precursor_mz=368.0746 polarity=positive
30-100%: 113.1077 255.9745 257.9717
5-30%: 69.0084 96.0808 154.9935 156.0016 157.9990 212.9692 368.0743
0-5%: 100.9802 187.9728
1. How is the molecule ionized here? [M+H]+
2. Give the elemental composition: C15H15ClFN5OS
3. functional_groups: secondary amine, urea, benzene ring, piperidine, piperazine, aryl fluoride, aryl chloride
4. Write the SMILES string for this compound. O=C(Nc1nnc(-c2c(F)cccc2Cl)s1)N1CC2CCC1CN2
5. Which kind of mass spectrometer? Bruker timsTOF Pro 2
6. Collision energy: stepped 20/40/60 eV
7. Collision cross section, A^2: 184.3
